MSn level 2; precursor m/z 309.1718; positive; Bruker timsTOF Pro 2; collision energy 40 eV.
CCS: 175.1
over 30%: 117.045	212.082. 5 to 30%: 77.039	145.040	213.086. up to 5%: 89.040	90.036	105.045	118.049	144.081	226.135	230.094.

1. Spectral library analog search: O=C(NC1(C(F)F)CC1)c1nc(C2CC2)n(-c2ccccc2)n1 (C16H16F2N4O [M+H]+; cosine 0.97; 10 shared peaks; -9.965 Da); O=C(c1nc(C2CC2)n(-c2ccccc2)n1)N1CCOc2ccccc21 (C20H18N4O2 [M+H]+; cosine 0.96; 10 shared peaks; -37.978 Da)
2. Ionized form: [M+H]+
3. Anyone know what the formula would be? C18H20N4O
4. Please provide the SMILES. C(=C)CN(CC=C)C(=O)c1nc(C2CC2)n(-c2ccccc2)n1
